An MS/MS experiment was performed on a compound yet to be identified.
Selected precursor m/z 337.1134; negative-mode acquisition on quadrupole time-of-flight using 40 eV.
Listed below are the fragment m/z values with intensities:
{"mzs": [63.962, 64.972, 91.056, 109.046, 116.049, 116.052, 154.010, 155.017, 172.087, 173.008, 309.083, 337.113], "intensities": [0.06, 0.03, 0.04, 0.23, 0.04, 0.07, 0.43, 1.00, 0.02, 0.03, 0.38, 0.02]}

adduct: [M-H]-
formula: C15H19FN4O2S
smiles: Cc1cccc(F)c1S(=O)(=O)NCc1nnc(C2CCC2)n1C
